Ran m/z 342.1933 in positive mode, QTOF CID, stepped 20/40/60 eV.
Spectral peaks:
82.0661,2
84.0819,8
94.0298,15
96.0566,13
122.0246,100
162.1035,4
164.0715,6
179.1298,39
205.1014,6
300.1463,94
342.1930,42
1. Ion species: [M+H]+
2. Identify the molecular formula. C18H23N5O2
3. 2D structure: CC(C)Oc1ccc(C(=O)N2CCC(Nc3cccnn3)CC2)cn1
